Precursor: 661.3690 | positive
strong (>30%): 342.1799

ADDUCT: [2M+Na]+
FORMULA: C17H25N3O3
PRECURSOR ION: C34H50N6NaO6+
INSTRUMENT: Bruker timsTOF Pro 2
COLLISION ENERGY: 40 eV
CCS: 252.2
